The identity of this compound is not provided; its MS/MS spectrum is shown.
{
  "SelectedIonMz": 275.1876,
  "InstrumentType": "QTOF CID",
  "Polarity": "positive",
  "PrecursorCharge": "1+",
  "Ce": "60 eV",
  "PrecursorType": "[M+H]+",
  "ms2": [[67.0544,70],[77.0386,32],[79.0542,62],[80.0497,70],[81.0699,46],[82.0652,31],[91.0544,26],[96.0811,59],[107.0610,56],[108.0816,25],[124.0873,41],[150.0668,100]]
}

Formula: C15H22N4O
Groups: urea, pyrrolidine
Smiles: Cc1cc(NC(=O)N2CCCC2C2CCC2)nnc1C
